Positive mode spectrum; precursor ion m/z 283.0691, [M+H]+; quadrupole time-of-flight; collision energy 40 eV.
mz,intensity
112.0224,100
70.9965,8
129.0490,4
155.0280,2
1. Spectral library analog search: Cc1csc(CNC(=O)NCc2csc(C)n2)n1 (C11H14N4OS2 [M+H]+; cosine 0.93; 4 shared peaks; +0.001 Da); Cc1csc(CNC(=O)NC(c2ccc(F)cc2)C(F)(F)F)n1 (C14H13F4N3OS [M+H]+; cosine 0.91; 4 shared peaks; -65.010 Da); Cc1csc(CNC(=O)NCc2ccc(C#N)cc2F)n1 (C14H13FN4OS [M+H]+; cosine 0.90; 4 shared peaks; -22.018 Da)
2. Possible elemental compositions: C6H9F3N8S (-1.7 ppm), C11H14N4OS2 (+3.3 ppm), C9H11N6O3P (-4.3 ppm), C5H14ClF3N6S (-8.2 ppm); 46 CHNOPSFCl formulas within 10 ppm
3. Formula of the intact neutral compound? C11H14N4OS2
4. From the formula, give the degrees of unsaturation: 7
5. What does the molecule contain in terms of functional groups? urea; thiazole
6. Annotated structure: Cc1nc(CNC(=O)NCc2csc(C)n2)cs1
